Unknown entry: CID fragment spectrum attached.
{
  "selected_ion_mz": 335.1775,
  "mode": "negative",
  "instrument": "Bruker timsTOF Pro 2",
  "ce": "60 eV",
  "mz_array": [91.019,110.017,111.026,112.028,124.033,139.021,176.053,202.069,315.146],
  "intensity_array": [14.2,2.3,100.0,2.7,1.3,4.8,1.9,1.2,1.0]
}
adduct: [M-H]-
neutral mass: 336.1849
precursor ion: C18H24FN2O3-
fragments: 139.021 C7H4FO2-, 111.026 C6H4FO-, 91.019 C6H3O-
formula: C18H25FN2O3
rdbe: 7
groups: amide; phenol; tertiary amine; benzene ring; piperidine; morpholine; aryl fluoride
smiles: c1cc(F)cc(C(=O)N2CCC(CCN3CCOCC3)CC2)c1O
